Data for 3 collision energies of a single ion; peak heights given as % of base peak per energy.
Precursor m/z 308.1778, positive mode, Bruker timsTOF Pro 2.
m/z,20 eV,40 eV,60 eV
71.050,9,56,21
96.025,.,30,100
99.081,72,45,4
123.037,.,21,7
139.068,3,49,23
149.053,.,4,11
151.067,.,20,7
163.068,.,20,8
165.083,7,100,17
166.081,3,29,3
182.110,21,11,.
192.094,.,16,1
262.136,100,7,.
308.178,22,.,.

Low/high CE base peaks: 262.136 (C14H17FN3O+) / 96.025 (C5H3FN+).
Which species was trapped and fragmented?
[M+H]+
Fragmentation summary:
262.136 C14H17FN3O+, 192.094 C10H11FN3+, 182.110 C9H13FN3+, 166.081 C8H9FN3+, 165.083 C9H10FN2+, 163.068 C9H8FN2+, 151.067 C8H8FN2+, 149.053 C8H6FN2+
Molecular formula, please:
C16H22FN3O2
What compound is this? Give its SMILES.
CCOC1(C(=O)N2CCN(c3cccc(F)n3)CC2)CCC1
